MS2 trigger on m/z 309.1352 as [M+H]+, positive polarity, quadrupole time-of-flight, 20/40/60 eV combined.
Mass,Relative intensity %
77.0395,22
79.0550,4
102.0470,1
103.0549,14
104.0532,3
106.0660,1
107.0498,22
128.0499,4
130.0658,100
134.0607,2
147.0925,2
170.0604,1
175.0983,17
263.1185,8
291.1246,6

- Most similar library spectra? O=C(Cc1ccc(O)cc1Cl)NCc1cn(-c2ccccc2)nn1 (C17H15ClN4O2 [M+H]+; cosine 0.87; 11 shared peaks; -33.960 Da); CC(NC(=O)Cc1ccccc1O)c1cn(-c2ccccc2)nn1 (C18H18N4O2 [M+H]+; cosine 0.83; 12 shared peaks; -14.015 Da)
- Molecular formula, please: C17H16N4O2
- Give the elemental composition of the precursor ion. C17H17N4O2+
- Note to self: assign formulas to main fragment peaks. 291.1246 C17H15N4O+; 175.0983 C9H11N4+; 130.0658 C9H8N+; 128.0499 C9H6N+; 107.0498 C7H7O+; 103.0549 C8H7+; 79.0550 C6H7+; 77.0395 C6H5+
- Which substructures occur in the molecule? amide, phenol, benzene ring
- Propose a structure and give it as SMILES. O=C(Cc1ccccc1O)NCc1cn(-c2ccccc2)nn1
